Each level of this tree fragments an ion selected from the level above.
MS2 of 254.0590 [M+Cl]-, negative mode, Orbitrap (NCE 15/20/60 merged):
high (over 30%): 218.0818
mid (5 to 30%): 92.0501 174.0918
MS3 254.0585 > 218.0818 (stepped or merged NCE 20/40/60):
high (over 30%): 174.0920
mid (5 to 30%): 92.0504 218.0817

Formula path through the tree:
C12H13ClNO3- -(ClH)-> C12H12NO3-
- Formula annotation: C12H13NO3
- Putative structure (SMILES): CC1CC1C(=O)Nc1ccc(C(=O)O)cc1
